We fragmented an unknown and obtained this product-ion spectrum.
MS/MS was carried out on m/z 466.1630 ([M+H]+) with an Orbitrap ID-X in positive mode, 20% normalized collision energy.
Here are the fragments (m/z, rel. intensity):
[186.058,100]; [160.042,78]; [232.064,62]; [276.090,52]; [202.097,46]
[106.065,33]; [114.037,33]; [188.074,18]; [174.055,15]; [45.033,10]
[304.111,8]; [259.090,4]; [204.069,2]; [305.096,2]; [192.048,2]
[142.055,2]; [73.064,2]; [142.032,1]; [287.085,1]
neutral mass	465.1570
formula	C21H27N3O7S
class	Lactams / Beta lactams
name	bacampicillin
smiles	CCOC(=O)OC(C)OC(=O)C1N2C(=O)C(NC(=O)C(N)c3ccccc3)C2SC1(C)C
